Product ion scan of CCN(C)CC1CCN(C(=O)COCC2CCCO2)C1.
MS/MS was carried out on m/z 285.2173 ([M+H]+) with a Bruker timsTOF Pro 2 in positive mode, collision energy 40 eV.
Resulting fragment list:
-----
  67.0543;17
  72.0809;100
  84.0808;24
  85.0648;44
  96.0810;4
  112.1125;11
  115.0760;2
  142.0861;5
  143.1550;6
  201.1608;16
-----
Collision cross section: 163.1
